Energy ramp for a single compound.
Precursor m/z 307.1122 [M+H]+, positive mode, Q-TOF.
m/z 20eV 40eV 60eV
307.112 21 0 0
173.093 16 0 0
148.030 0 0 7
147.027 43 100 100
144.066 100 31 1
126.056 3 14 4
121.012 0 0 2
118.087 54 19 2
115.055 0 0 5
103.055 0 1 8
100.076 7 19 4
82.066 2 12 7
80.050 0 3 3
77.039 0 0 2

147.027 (C9H7S+) becomes the base peak at high energy, while 144.066 (C6H10NO3+) holds that role at low energy.
formula: C15H18N2O3S
smiles: O=C(NCc1cc2ccccc2s1)N1CC(O)CC1CO
